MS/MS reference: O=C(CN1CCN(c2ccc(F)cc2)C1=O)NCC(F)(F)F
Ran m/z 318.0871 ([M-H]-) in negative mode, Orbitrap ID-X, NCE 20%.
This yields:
82.030 : 2 C4H4NO-;
124.002 : 4 C3HF3NO-;
161.053 : 3 C6H7F2N2O-;
180.016 : 3 C5H3F3N2O2-;
181.023 : 11 C5H4F3N2O2-;
181.059 : 7 C6H8F3N2O-;
187.033 : 4 C7H5F2N2O2-;
193.078 : 24 C10H10FN2O-;
207.039 : 29 C7H6F3N2O2-;
298.081 : 5 C13H11F3N3O2-;
318.088 : 100 C13H12F4N3O2-
